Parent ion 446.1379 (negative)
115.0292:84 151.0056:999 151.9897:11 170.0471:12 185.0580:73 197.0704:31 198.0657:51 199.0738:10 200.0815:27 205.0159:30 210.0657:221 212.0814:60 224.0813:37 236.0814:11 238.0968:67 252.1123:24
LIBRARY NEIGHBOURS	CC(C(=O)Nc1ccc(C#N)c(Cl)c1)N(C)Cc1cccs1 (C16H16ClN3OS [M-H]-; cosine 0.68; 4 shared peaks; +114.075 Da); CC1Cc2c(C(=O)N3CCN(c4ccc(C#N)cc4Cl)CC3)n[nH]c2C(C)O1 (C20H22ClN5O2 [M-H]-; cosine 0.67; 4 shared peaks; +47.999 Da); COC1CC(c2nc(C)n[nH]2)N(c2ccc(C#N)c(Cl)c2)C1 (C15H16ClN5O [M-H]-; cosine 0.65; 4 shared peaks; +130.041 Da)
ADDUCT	[M-H]-
CANDIDATE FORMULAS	C24H22ClN5O2 (-2.3 ppm), C14H30N3O9PS (+2.5 ppm), C17H27ClF4N3O2P (-3.1 ppm), C12H28Cl2N9O3P (+4.9 ppm); 110 CHNOPSFCl formulas within 5 ppm
FORMULA	C24H22ClN5O2
PRECURSOR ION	C24H21ClN5O2-
NAME	N-(5-chloro-2-cyanophenyl)-1-(6-(4-methoxyphenyl)pyrimidin-4-yl)piperidine-4-carboxamide
SMILES	COc1ccc(-c2cc(N3CCC(C(=O)Nc4cc(Cl)ccc4C#N)CC3)ncn2)cc1
INSTRUMENT	Orbitrap ID-X
COLLISION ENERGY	NCE 60
